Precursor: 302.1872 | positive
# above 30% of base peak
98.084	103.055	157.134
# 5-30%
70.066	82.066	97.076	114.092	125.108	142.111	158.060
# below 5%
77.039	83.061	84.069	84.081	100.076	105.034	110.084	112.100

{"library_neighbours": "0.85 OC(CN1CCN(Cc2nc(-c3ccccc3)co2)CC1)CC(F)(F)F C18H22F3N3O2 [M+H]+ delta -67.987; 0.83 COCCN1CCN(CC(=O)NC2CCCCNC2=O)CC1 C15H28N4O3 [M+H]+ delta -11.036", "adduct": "[M+H]+", "neutral_mass": "301.1790", "candidate_formulas": "C14H24FN3O3 (-0.8 ppm), C17H23N3O2 (+3.0 ppm), C12H23F4N3O (+7.3 ppm), C14H27N3O2S (-8.2 ppm); 16 CHNOPSFCl formulas within 10 ppm", "formula": "C17H23N3O2", "fragments": "157.134 C8H17N2O+, 114.092 C6H12NO+, 98.084 C5H10N2+", "diagnostic_ions": "77.039 = phenyl", "rdbe": "8", "smiles": "COCCN1CCN(Cc2nc(-c3ccccc3)co2)CC1", "instrument": "Bruker timsTOF Pro 2", "collision_energy": "40 eV", "ccs": "175.7"}
